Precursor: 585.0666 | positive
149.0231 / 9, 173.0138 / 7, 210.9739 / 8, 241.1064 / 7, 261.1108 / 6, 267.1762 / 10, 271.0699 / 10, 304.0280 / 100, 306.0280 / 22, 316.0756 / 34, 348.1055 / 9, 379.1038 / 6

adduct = [2M+Na]+
neutral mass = 281.0390
formula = C12H12ClN3OS
groups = amide; thiophene; pyrazole; aryl chloride
smiles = CC1CC1NC(=O)c1c[nH]nc1-c1ccc(Cl)s1
name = 3-(5-chlorothiophen-2-yl)-N-(2-methylcyclopropyl)-1H-pyrazole-4-carboxamide
instrument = Bruker timsTOF Pro 2
collision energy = 40 eV
ccs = 224.7
